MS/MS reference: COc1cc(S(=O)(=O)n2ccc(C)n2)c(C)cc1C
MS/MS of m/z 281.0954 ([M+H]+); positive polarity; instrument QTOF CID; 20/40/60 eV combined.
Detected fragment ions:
135.0811, 100 [C9H11O+] / 91.0550, 28 [C7H7+]
105.0705, 12 [C8H9+] / 103.0550, 12 [C8H7+]
77.0395, 11 [C6H5+] / 79.0551, 8
199.0435, 7 [C9H11O3S+] / 120.0576, 7 [C8H8O+]
Collision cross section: 160.3
